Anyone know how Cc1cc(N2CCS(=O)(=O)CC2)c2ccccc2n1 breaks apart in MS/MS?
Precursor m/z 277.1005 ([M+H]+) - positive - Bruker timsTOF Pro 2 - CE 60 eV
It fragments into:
mz	Relative intensity %	annotation
115.0552	32
143.0740	100	C10H9N+
157.0887	41
158.0947	45
170.0860	58
171.0928	39	C11H11N2+
182.0854	24	C12H10N2+
183.0927	81	C12H11N2+
Ion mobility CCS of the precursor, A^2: 164.0
